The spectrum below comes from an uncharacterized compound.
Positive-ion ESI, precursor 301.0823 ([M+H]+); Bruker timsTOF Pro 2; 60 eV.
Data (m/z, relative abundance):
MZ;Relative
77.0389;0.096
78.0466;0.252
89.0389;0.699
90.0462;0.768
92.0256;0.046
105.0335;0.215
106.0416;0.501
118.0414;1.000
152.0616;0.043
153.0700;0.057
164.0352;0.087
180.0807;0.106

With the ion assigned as [M+H]+, the free molecule has mass 301.0823 - 1.0073 = 300.0750.
There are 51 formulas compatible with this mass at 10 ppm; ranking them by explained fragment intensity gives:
C15H12N2O5 +1.3 ppm, 100%
C9H13N6O4P +4.8 ppm, 100%
C8H9F5N6O -2.6 ppm, 98%
Parsimony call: C15H12N2O5 (+1.3 ppm, RDBE 11) beats C9H13N6O4P, which covers the fragments equally but needs more heteroatom kinds.
Peak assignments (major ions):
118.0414 C8H6O+, loss of C7H7N2O4
106.0416 C7H6O+, loss of C8H7N2O4
90.0462 C7H6+, loss of C8H7N2O5
89.0389 C7H5+, loss of C8H8N2O5
78.0466 C6H6+, loss of C9H7N2O5
Here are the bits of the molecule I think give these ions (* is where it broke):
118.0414 *C(=O)c1ccc(*)c(C)c1
106.0416 *C(=O)c1cccc(*)c1
90.0462 *c1ccc(*)c(C)c1
89.0389 *c1ccc(*)c(C)c1
With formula C15H12N2O5, the structure that explains the spectrum is Cc1cc(C(=O)Nc2cccc(C(=O)O)c2)ccc1[N+](=O)[O-].
